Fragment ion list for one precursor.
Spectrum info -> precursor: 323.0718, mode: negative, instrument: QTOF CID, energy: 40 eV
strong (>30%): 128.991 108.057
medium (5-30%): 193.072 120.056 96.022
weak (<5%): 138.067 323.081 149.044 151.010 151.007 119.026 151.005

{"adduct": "[M-H]-", "formula": "C14H14ClFN4O2", "rdbe": "9", "groups": "amide, benzene ring, aryl fluoride, aryl chloride", "smiles": "O=C(NCC1CCOC1c1ncn[nH]1)c1cccc(Cl)c1F"}
